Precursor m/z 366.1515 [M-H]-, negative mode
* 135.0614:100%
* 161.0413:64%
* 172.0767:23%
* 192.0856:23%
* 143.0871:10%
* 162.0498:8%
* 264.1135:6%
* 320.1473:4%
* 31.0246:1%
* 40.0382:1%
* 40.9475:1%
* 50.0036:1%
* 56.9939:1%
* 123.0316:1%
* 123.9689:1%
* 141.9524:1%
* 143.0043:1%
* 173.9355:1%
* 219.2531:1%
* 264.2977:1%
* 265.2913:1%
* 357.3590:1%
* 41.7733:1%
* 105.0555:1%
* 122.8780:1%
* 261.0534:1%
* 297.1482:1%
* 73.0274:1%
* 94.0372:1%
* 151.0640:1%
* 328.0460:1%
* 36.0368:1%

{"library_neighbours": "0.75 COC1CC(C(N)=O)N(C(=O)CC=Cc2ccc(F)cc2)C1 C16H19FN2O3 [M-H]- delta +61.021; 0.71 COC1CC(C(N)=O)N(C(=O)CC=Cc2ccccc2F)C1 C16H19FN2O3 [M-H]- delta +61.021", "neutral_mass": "367.1584", "formula": "C22H22FNO3", "fragments": "320.1473 C21H19FNO-; 172.0767 C11H10NO-; 162.0498 C10H7FO-; 161.0413 C10H6FO-; 143.0871 C11H11-; 135.0614 C9H8F-", "groups": "carboxylic acid; amide; benzene ring; piperidine; aryl fluoride", "smiles": "O=C(C1CC1c1ccc(F)cc1)N1CCC(C(=O)O)(c2ccccc2)CC1", "instrument": "Bruker timsTOF Pro 2", "collision_energy": "40 eV", "ccs": "209.1"}
